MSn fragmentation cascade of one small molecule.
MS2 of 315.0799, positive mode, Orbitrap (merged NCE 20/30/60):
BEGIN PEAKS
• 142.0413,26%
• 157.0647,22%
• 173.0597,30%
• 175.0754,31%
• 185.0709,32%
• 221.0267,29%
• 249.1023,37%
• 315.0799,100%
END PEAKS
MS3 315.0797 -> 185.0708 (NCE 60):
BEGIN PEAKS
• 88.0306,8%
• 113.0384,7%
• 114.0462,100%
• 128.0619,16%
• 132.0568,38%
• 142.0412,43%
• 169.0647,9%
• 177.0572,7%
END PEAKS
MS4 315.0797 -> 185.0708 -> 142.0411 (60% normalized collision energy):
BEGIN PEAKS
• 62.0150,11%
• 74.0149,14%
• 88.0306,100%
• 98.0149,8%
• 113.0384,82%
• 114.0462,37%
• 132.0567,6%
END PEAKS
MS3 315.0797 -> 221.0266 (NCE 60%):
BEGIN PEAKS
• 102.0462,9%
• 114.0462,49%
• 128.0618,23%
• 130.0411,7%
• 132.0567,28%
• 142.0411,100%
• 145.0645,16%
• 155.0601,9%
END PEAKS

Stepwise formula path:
C16H15N2O3S+ -(C5H6N2)-> C11H9O3S+
Adduct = [M+H]+
Formula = C16H14N2O3S
Smiles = COc1ccc2cc(S(=O)(=O)Nc3ccccn3)ccc2c1
